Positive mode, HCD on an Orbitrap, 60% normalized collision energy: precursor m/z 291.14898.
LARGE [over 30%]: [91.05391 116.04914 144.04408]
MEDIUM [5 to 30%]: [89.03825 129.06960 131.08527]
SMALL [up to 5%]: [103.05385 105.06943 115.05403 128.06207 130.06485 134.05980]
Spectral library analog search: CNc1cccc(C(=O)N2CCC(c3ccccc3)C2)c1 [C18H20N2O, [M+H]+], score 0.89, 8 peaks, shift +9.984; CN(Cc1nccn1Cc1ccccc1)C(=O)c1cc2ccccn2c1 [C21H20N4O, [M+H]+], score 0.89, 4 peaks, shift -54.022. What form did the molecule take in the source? [M+H]+. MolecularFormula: C19H18N2O. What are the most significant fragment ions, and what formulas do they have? 144.04408 C9H6NO+, 131.08527 C10H11+, 116.04914 C8H6N+, 91.05391 C7H7+, 89.03825 C7H5+. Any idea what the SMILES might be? Cc1c(C#N)cccc1C(=O)N1CCC(c2ccccc2)C1.
